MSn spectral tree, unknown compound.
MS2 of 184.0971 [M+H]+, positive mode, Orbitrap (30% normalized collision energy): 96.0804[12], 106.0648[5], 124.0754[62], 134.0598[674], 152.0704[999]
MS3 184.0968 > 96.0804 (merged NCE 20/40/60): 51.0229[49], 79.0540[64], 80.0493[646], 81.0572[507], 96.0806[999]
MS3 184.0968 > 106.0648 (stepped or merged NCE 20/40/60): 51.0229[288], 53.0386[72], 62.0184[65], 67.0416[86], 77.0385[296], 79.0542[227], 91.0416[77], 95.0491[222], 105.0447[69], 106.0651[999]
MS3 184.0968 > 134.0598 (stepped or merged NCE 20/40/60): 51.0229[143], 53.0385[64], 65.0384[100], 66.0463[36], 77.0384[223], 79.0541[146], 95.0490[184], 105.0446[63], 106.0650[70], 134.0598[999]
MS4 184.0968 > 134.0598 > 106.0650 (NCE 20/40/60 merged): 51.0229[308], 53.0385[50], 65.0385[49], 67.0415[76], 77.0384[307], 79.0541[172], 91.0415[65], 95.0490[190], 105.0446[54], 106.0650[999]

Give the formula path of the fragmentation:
C9H14NO3+ -(C3H4O3)-> C6H10N+
C9H14NO3+ -(C2H6O3)-> C7H8N+
C9H14NO3+ -(CH6O2)-> C8H8NO+ -(CO)-> C7H8N+
FORMULA	C9H13NO3
NP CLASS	Alkaloids / Nicotinic acid alkaloids / Pyridine alkaloids
SMILES	COCc1c(CO)cnc(C)c1O
NAME	Ginkgotoxin
MAIN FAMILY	Ginkgoaceae
